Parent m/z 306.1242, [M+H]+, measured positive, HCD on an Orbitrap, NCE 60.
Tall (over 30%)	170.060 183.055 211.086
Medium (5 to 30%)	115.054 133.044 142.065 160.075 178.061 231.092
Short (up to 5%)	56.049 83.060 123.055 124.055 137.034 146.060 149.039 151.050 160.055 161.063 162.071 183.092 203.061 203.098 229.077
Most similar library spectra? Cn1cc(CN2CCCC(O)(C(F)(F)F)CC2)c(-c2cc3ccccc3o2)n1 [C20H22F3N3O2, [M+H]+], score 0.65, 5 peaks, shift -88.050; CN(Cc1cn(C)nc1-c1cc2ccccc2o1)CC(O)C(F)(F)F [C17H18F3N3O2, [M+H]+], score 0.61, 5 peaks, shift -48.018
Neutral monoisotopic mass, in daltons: 305.1176
Q: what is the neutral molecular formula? C15H16FN3O3
Give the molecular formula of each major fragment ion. 231.092 C13H12FN2O+, 211.086 C13H11N2O+, 183.055 C11H7N2O+, 170.060 C11H8NO+, 142.065 C10H8N+
Structure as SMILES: c1cccc(F)c1C1NC(=O)NC2=C1C(=O)N(CCOC)C2
